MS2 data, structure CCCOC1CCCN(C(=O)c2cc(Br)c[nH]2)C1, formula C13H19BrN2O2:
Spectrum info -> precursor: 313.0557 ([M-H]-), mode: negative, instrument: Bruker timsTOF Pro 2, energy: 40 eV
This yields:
strong (>30%): 252.999 [C10H10BrN2O-]
medium (5-30%): 143.944 [C4H3BrN-] 78.919 [Br-]
